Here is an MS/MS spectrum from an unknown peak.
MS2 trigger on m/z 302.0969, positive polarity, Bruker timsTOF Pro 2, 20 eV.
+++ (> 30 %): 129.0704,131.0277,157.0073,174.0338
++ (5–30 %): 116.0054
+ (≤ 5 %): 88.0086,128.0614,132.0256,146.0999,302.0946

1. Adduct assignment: [M+H]+
2. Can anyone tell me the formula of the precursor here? C15H16N3O2S+
3. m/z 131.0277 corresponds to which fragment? C4H7N2OS+
4. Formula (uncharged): C15H15N3O2S
5. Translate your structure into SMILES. COc1cnc(NC(=O)N2C3CCC2c2ccccc23)s1
